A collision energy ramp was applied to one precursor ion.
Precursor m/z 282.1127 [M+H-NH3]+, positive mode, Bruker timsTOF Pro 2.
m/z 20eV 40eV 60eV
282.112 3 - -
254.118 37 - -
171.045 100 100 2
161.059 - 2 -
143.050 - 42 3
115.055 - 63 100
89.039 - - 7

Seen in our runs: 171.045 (C11H7O2+) tops the low-energy scan, 115.055 (C9H7+) tops the high-energy scan.
Fragments: 254.118 C16H16NO2+; 171.045 C11H7O2+; 143.050 C10H7O+; 115.055 C9H7+
Formula: C17H18N2O3
Smiles: NC(=O)C1CCCCN1C(=O)c1cccc(-c2ccoc2)c1
Name: 1-[3-(furan-3-yl)benzoyl]piperidine-2-carboxamide
